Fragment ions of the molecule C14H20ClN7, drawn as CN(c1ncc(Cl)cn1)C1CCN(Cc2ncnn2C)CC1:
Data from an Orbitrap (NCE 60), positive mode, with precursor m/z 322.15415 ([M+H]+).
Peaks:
196.06356 = 87 [C9H11ClN3+] | 181.04006 = 7 [C8H8ClN3+] | 159.09148 = 2 [C10H11N2+] | 144.03206 = 3 [C5H7ClN3+] | 142.01641 = 7 [C5H5ClN3+] | 137.07069 = 2 | 114.06585 = 3 | 98.09605 = 9 [C6H12N+] | 96.08039 = 100 [C6H10N+] | 96.05526 = 17 [C4H6N3+] | 70.06474 = 9 [C4H8N+] | 68.04909 = 8 [C4H6N+] | 55.05396 = 4 [C4H7+] | 44.04927 = 19 [C2H6N+] | 42.03366 = 4 [C2H4N+]
